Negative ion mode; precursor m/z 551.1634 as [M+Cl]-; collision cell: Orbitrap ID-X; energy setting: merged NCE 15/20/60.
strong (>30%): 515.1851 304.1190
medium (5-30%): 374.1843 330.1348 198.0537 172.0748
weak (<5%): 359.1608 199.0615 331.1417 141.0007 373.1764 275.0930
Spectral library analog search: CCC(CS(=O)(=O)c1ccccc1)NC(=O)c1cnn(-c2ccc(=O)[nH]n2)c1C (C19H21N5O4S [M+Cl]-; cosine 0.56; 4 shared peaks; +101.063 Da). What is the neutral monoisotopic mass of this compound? 516.1944. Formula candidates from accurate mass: C27H28N6O3S (-0.7 ppm), C25H34ClFO8 (+2.7 ppm), C28H37O3PS2 (+3.5 ppm), C32H25FN4O2 (-4.2 ppm), C27H33FN2O3S2 (+4.5 ppm); 200 CHNOPSFCl formulas within 5 ppm. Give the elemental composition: C27H28N6O3S. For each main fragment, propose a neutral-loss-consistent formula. 515.1851 C27H27N6O3S-. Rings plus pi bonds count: 17. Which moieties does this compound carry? amide; tertiary amine; aniline nitrogen; sulfonamide; benzene ring; piperazine; pyrazole. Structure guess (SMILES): CN1CCN(c2ccc(C(=O)Nc3cc(-c4cccc(NS(=O)(=O)c5ccccc5)c4)[nH]n3)cc2)CC1. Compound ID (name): bpr1j-097.
